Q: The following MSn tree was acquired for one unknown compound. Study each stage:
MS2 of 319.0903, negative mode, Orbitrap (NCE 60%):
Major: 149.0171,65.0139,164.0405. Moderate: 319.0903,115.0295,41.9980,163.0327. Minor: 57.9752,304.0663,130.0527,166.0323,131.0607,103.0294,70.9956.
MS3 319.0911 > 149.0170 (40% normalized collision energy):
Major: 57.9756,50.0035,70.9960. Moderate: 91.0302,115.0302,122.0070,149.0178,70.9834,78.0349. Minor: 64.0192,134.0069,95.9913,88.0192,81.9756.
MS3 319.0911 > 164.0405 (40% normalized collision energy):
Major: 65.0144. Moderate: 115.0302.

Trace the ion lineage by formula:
C19H15N2OS- -(C12H10O)-> C7H5N2S-
C19H15N2OS- -(C11H7O)-> C8H8N2S-
1. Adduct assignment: [M-H]-
2. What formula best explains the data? C19H16N2OS
3. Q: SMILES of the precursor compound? CCc1c(C)sc(NC(=O)c2cccc3ccccc23)c1C#N
4. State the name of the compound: N-(3-cyano-4-ethyl-5-methylthiophen-2-yl)naphthalene-1-carboxamide
